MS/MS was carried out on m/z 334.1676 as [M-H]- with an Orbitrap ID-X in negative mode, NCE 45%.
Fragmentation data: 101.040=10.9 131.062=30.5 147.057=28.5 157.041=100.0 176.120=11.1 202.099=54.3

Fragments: 202.099 C11H12N3O-, 176.120 C10H14N3-, 157.041 C9H5N2O-, 131.062 C8H7N2-
Formula: C19H21N5O
Rdbe: 12
Groups: amide; benzene ring; pyrazole
Smiles: O=C(Cc1[nH]nc2ccccc12)Nc1cc(C2CC3CCC2C3)[nH]n1
